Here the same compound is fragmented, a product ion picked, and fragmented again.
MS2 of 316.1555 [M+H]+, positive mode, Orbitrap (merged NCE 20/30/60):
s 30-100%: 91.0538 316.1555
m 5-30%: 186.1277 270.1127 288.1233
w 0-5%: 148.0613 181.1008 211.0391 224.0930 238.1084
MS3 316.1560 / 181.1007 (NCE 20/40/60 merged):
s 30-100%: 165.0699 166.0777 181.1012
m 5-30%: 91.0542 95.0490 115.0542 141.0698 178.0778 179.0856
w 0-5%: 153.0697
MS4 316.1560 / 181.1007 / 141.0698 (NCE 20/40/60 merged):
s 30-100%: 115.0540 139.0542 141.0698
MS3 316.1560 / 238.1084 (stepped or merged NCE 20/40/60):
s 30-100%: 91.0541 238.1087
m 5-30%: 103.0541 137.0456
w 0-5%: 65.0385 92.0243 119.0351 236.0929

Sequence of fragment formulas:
C19H18N5+, minus C5H5N5 gives C14H13+, minus C3H4 gives C11H9+
C19H18N5+, minus C6H6 gives C13H12N5+
1. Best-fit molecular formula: C19H17N5
2. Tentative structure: N#Cc1cnc(N(Cc2ccccc2)Cc2ccccc2)nc1N
